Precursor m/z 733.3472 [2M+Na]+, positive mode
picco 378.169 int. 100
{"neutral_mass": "355.1784", "formula": "C21H25NO4", "instrument": "Bruker timsTOF Pro 2", "collision_energy": "40 eV", "ccs": "272.0"}
